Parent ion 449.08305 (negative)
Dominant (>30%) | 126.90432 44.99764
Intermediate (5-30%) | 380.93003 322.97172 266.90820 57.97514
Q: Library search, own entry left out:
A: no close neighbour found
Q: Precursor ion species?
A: [M+HCOO]-
Q: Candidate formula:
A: C18H21BrN4O2
Q: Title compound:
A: N-{[5-(3-BROMOBENZOYL)-3-METHYL-3H,4H,5H,6H,7H-IMIDAZO[4,5-C]PYRIDIN-2-YL]METHYL}PROPANAMIDE
Q: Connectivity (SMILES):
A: CCC(=O)NCc1nc2c(n1C)CN(C(=O)c1cccc(Br)c1)CC2
Q: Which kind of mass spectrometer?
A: Orbitrap ID-X
Q: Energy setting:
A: NCE 15/20/60 merged
